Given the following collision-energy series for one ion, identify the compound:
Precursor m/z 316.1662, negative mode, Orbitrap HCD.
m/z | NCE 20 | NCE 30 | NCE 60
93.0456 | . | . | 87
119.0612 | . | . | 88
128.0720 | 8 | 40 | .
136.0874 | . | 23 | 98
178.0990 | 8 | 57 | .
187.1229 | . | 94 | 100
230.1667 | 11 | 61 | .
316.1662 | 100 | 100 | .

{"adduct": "[M-H]-", "formula": "C17H23N3O3", "smiles": "CC(=O)N1CCN(c2cccc(C(=O)O)n2)CC12CCCCC2"}
